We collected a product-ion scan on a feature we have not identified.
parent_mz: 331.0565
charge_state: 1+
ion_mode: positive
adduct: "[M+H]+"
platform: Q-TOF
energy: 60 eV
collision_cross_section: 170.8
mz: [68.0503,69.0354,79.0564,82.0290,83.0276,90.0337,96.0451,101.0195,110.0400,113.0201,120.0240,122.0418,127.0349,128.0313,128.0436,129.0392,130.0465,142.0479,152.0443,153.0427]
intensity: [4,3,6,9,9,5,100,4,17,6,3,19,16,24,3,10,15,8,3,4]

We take [M+H]+, so the intact neutral weighs 331.0565 - 1.0073 = 330.0492 Da.
formula_candidates=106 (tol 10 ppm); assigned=C13H12F2N2O4S; error=+1.9 ppm; rdbe=8
Sub-formulas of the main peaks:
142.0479 C7H6F2N+, loss of C6H7NO4S
130.0465 C6H6F2N+, loss of C7H7NO4S
128.0313 C6H4F2N+, loss of C7H9NO4S
110.0400 C6H5FN+, loss of C7H8FNO4S
82.0290 C4H4NO+, loss of C9H9F2NO3S
Pretty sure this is N-(2,4-difluorophenyl)-2-[(3-methyl-1,2-oxazol-5-yl)methanesulfonyl]acetamide, C13H12F2N2O4S, SMILES Cc1cc(CS(=O)(=O)CC(=O)Nc2ccc(F)cc2F)on1.
